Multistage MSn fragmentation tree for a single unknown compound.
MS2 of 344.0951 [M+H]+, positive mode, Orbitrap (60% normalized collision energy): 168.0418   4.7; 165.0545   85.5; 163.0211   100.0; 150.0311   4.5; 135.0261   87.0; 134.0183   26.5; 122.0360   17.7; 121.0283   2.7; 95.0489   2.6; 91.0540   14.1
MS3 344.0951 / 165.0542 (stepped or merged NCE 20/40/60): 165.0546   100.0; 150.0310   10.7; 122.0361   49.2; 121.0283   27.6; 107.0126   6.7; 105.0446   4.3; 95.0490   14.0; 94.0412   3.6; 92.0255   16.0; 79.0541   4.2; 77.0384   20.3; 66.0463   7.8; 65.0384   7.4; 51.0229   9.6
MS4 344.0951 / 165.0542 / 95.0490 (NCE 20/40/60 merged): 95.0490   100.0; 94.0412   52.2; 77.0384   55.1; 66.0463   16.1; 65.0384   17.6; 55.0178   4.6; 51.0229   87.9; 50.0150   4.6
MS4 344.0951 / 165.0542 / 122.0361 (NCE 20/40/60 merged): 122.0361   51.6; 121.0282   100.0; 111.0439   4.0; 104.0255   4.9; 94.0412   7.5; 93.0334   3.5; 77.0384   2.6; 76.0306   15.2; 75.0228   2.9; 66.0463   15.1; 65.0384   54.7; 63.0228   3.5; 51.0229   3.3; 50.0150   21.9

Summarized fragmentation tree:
C18H18NO4S+, minus C9H9NOS gives C9H9O3+, minus C3H2O2 gives C6H7O+
C18H18NO4S+, minus C9H9NOS gives C9H9O3+, minus C2H3O gives C7H6O2+
- Molecular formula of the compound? C18H17NO4S
- Structure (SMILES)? COc1cccc(C(=O)NCc2cc(-c3ccoc3)cs2)c1OC
